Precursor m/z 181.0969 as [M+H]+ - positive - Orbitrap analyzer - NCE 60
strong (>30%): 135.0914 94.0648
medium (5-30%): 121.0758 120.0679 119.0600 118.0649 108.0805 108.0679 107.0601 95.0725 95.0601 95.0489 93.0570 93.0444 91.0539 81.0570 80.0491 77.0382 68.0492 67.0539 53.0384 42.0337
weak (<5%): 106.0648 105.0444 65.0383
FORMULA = C9H12N2O2
SMILES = Cn1cc2c(n1)CCCC2C(=O)O
